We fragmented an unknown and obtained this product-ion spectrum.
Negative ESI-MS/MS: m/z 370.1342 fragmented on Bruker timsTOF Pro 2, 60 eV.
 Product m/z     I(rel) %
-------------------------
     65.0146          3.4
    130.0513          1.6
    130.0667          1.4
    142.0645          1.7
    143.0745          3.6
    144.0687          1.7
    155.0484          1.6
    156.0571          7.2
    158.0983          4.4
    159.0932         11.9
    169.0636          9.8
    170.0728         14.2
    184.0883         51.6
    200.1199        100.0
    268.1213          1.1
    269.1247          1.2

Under [M-H]-, neutral M equals 370.1342 + 1.0073 = 371.1415 Da.
Filtering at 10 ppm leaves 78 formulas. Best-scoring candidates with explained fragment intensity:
C18H21N5O2S -0.3 ppm, 100%
C17H23ClFN3O3 +0.8 ppm, 100%
C16H23FN3O4P +1.2 ppm, 100%
C15H19F2N5O4 +2.6 ppm, 100%
Candidates C18H21N5O2S and C15H19F2N5O4 share identical fragment coverage; final call C18H21N5O2S (-0.3 ppm, RDBE 11).
Fragment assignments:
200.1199 C12H14N3-, loss of C6H6N2O2S
184.0883 C11H10N3-, loss of C7H10N2O2S
170.0728 C10H8N3-, loss of C8H12N2O2S
156.0571 C9H6N3-, loss of C9H14N2O2S
65.0146 C3HN2-, loss of C15H19N3O2S
Interpreted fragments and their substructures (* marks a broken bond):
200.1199 *c1nc(C)n(-c2ccccc2C(C)C)n1
156.0571 *c1nc(C)n(-c2ccccc2*)n1
Annotated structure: N-[4-(methoxymethyl)-1,3-thiazol-2-yl]-5-methyl-1-[2-(propan-2-yl)phenyl]-1H-1,2,4-triazole-3-carboxamide (C18H21N5O2S), c1ccc(C(C)C)c(-n2nc(C(=O)Nc3nc(COC)cs3)nc2C)c1
